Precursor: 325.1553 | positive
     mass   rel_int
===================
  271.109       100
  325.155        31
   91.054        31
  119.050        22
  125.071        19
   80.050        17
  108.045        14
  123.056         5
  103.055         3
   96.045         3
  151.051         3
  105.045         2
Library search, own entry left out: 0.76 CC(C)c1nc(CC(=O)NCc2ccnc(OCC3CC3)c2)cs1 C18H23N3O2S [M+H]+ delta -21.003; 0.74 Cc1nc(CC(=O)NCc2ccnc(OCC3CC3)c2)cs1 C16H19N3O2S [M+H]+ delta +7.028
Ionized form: [M+H]+
Candidate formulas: C13H26Cl2N4O (-1.1 ppm), C16H21FN2O4 (-1.6 ppm), C19H20N2O3 (+1.9 ppm), C17H25O4P (-3.2 ppm), C18H25ClO3 (-3.7 ppm); 42 CHNOPSFCl formulas within 10 ppm
Identify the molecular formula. C19H20N2O3
Suggested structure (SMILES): O=C(NCc1ccnc(OCC2CC2)c1)C1Cc2ccccc2O1
Which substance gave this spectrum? N-{[2-(cyclopropylmethoxy)pyridin-4-yl]methyl}-2,3-dihydro-1-benzofuran-2-carboxamide
MS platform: Bruker timsTOF Pro 2
Energy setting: 20/40/60 eV combined
Collision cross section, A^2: 176.9
